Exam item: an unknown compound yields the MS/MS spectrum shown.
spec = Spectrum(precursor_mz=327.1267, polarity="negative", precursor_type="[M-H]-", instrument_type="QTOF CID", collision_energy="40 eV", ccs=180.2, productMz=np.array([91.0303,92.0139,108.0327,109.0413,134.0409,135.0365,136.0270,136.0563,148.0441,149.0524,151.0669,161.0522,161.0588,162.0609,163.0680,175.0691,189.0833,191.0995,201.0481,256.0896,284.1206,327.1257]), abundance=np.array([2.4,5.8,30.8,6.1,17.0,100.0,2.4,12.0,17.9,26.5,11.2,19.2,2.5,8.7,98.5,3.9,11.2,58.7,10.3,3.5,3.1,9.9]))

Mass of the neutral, [M-H]- basis: 327.1267 + 1.0073 = 328.1340 Da
Accurate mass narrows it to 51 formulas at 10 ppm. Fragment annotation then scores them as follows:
C17H17FN4O2 +1.3 ppm, 100%
C14H18F2N4O3 -2.2 ppm, 99%
C12H18ClFN8 +3.9 ppm, 99%
C10H14F2N10O +6.0 ppm, 100%
C12H20N6O3S +6.8 ppm, 100%
Candidates C17H17FN4O2 and C10H14F2N10O explain the spectrum equally; C17H17FN4O2 is correct (+1.3 ppm, RDBE 11).
Annotated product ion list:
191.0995 C11H12FN2-, loss of C6H4N2O2
189.0833 C11H10FN2-, loss of C6H6N2O2
163.0680 C9H8FN2-, loss of C8H8N2O2
161.0522 C9H6FN2-, loss of C8H10N2O2
149.0524 C8H6FN2-, loss of C9H10N2O2
148.0441 C8H5FN2-, loss of C9H11N2O2
136.0563 C8H7FN-, loss of C9H9N3O2
134.0409 C8H5FN-, loss of C9H11N3O2
108.0327 C5H4N2O-, loss of C12H12FN2O
Parts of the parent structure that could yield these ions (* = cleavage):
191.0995 *N1CCN(C2CC2)c2ccc(F)cc21
189.0833 *N1CCN(C2CC2)c2ccc(F)cc21
149.0524 *N1CCN(*)c2cc(F)ccc21
148.0441 *N1CCN(*)c2cc(F)ccc21
Annotated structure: 5-(4-cyclopropyl-7-fluoro-1,2,3,4-tetrahydroquinoxaline-1-carbonyl)-1H-pyrrole-2-carboxamide (C17H17FN4O2), NC(=O)c1ccc(C(=O)N2CCN(C3CC3)c3ccc(F)cc32)[nH]1
